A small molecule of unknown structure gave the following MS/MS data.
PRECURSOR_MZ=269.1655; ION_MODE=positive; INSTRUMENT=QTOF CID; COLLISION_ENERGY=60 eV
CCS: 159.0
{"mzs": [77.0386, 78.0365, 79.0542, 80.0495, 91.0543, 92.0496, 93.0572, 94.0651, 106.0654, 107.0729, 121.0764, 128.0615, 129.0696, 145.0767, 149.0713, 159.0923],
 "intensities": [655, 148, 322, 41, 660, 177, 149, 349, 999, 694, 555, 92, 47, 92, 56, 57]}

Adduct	[M+H]+
Neutral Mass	268.1576
Precursor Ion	C17H21N2O+
Fragments	121.0764 C7H9N2+, 107.0729 C7H9N+, 106.0654 C7H8N+, 94.0651 C6H8N+, 92.0496 C6H6N+, 91.0543 C7H7+, 79.0542 C6H7+, 77.0386 C6H5+
Diagnostic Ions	91.0543 = benzyl/tropylium, 77.0386 = phenyl
Formula	C17H20N2O
Rdbe	9
Groups	amide, benzene ring, pyridine
Smiles	Cc1ccc(CNC(=O)CCCc2ccccc2)cn1
